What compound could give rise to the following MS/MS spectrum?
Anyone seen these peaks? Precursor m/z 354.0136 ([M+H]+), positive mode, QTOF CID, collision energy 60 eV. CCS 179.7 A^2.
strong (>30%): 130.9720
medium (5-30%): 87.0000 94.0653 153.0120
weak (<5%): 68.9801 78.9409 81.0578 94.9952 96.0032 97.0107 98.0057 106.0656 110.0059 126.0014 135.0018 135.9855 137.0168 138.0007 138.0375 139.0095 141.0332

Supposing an [M+H]+ ion, M works out to 354.0136 - 1.0073 = 353.0063 Da.
Mass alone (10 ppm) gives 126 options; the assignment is C14H12ClN3O2S2, error +1.1 ppm, RDBE 10.
Sub-formulas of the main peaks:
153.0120 C6H5N2OS+, loss of C8H8ClNOS
130.9720 C5H4ClS+, loss of C9H9N3O2S
94.9952 C5H3S+, loss of C9H10ClN3O2S
Cleaved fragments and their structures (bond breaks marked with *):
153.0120 *n1cnc2ccsc2c1=O
130.9720 *Cc1ccc(Cl)s1
94.9952 *Cc1ccc(*)s1
Formula C14H12ClN3O2S2 - structure CN(Cc1ccc(Cl)s1)C(=O)Cn1cnc2ccsc2c1=O.
